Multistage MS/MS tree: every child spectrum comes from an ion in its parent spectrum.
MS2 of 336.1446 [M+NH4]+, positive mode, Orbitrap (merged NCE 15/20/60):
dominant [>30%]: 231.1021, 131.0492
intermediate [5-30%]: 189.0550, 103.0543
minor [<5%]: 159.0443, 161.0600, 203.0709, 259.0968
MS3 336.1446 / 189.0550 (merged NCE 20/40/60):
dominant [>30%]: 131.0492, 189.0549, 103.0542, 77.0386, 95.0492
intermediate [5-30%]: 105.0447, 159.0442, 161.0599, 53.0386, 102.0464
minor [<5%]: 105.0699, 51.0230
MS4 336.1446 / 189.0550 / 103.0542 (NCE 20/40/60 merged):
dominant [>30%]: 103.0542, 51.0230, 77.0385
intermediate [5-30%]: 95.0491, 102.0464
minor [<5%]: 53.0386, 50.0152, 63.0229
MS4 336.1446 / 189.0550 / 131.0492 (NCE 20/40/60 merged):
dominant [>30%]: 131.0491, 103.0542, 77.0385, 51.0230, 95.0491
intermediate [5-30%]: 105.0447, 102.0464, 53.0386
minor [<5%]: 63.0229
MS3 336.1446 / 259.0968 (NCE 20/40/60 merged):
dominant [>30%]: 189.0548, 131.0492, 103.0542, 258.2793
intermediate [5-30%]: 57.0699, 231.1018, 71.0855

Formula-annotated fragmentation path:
C17H22NO6+, minus C6H13NO3 gives C11H9O3+, minus C3H2O3 gives C8H7+
C17H22NO6+, minus C6H13NO3 gives C11H9O3+, minus C2H2O2 gives C9H7O+
C17H22NO6+, minus C2H7NO2 gives C15H15O4+
Question: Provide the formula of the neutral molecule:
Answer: C17H18O6
Question: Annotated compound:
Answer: Hainanmurpanin
Question: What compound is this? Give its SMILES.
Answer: COc1ccc2ccc(=O)oc2c1C(OC(C)=O)C(=O)C(C)C
